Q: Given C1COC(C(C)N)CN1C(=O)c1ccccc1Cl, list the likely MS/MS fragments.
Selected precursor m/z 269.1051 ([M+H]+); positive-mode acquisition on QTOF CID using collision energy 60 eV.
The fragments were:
74.015 8
75.023 29
111.000 100
138.996 36
